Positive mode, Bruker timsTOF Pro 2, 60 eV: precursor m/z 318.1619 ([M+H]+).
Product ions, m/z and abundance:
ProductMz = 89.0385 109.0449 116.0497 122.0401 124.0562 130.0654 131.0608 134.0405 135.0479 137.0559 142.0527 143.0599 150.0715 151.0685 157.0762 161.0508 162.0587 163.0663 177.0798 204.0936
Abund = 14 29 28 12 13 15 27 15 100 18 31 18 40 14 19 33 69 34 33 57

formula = C17H20FN3O2
smiles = CC(OC1CCCC1)C(=O)Nc1ccc(-n2cccn2)c(F)c1
name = 2-(cyclopentyloxy)-N-[3-fluoro-4-(1H-pyrazol-1-yl)phenyl]propanamide
